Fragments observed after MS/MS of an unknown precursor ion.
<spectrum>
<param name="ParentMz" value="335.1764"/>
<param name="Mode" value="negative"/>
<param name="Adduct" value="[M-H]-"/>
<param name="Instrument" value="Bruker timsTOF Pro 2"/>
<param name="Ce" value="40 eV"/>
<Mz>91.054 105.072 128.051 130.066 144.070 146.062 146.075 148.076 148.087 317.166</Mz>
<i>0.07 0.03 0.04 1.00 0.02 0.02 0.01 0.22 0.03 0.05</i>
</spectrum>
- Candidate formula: C21H24N2O2
- What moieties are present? alcohol; urea; benzene ring
- Which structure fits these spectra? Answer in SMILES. Cc1ccc2c(c1)C(NC(=O)NC1c3ccccc3CC1O)CCC2
